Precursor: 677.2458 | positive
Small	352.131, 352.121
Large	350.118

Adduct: [2M+Na]+
Neutral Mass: 327.1282
Formula: C16H19F2NO4
Instrument: Bruker timsTOF Pro 2
Collision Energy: 20 eV
Ccs: 264.1
